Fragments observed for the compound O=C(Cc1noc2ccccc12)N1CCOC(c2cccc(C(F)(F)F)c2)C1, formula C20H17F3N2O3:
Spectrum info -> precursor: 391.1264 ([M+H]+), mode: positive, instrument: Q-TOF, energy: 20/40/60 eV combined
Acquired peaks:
77.0388 77
104.0499 75
132.0450 370
159.0482 142
160.0409 123
165.0520 58
172.0464 53
177.0519 82
185.0553 47
203.0824 385
204.0741 88
212.0747 56
214.0847 293
232.0954 482
373.1170 216
391.1271 999
